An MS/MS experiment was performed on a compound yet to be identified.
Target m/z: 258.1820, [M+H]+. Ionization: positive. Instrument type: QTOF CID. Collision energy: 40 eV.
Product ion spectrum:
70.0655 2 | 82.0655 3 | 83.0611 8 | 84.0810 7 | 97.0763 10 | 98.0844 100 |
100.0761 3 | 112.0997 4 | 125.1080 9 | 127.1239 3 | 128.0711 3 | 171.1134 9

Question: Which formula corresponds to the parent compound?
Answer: C12H23N3O3
Question: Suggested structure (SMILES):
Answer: CC(C)NC(=O)CN1CCN(C(C)C(=O)O)CC1
